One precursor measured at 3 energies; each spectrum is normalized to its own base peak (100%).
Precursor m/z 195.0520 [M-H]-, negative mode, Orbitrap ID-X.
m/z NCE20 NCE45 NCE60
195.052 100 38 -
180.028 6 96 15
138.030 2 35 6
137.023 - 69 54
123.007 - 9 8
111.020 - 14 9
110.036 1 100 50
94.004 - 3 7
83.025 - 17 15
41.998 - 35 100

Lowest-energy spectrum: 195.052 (C7H7N4O3-) on top. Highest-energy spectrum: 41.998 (CNO-) on top.
Write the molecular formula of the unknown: C7H8N4O3
Inferred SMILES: Cn1c(=O)c2[nH]c(=O)[nH]c2n(C)c1=O
Which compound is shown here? 1,3-Dimethyluric acid
